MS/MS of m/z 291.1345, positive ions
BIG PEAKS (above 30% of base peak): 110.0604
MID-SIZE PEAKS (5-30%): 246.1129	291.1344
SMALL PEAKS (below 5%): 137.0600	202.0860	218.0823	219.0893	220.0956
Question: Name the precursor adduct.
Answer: [M+H]+
Question: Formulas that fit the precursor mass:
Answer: C15H18N2O4 (+2.0 ppm), C9H20F2N2O6 (-5.9 ppm), C16H19FN2S (+6.6 ppm); 28 CHNOPSFCl formulas within 10 ppm
Question: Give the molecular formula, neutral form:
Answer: C15H18N2O4
Question: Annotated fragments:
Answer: 246.1129 C14H16NO3+; 110.0604 C6H8NO+
Question: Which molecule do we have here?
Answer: 2-{4-[(4,5-dimethyl-1,3-oxazol-2-yl)methoxy]phenoxy}propanamide
Question: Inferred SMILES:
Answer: Cc1nc(COc2ccc(OC(C)C(N)=O)cc2)oc1C
Question: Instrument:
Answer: Bruker timsTOF Pro 2
Question: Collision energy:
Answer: 20 eV
Question: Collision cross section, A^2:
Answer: 162.0
